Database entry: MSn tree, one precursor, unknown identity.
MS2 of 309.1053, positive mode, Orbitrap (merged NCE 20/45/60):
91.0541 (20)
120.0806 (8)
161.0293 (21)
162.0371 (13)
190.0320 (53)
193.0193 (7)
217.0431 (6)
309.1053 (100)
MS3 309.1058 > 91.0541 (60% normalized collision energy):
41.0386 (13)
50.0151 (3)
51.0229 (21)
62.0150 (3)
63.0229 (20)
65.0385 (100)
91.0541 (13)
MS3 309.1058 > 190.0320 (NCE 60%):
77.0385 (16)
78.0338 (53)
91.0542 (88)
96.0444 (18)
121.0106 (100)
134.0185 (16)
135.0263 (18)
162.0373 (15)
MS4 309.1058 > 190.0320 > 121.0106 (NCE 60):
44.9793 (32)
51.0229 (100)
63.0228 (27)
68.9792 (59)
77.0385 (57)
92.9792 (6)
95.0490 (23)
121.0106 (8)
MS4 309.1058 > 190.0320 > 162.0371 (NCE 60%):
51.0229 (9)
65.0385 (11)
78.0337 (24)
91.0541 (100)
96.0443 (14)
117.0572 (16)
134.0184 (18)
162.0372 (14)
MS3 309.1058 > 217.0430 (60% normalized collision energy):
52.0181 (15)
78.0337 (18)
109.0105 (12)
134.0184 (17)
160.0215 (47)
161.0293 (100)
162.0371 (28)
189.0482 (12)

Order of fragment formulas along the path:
C18H17N2OS+ -(C11H10N2OS)-> C7H7+
C18H17N2OS+ -(C8H9N)-> C10H8NOS+ -(CO)-> C9H8NS+
C18H17N2OS+ -(C7H8)-> C11H9N2OS+
Question: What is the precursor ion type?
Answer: [M+H]+
Question: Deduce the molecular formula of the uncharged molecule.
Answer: C18H16N2OS
Question: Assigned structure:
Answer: CN(Cc1ccccc1)C(=O)c1ccc(-c2cccs2)nc1
Question: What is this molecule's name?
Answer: N-BENZYL-N-METHYL-6-(THIOPHEN-2-YL)PYRIDINE-3-CARBOXAMIDE
